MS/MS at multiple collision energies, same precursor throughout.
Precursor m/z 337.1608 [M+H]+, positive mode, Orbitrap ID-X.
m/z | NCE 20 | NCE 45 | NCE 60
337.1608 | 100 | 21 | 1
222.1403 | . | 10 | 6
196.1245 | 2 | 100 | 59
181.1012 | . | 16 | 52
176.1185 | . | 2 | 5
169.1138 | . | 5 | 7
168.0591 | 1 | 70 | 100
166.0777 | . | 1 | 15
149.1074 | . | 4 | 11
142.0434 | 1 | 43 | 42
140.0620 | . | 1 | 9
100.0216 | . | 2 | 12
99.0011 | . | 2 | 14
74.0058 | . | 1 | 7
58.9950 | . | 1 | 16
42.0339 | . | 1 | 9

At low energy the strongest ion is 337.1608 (C15H22FN6S+), but at high energy 168.0591 (C7H10N3S+) outgrows it.
FRAGMENTS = 196.1245 C10H15FN3+; 168.0591 C7H10N3S+; 166.0777 C8H9FN3+; 142.0434 C5H8N3S+; 99.0011 C3H3N2S+
FORMULA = C15H21FN6S
NAME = 4-Tert-butyl-5-fluoro-6-(4-(5-methyl-1,3,4-thiadiazol-2-yl)piperazin-1-yl)pyrimidine
SMILES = Cc1nnc(N2CCN(c3ncnc(C(C)(C)C)c3F)CC2)s1
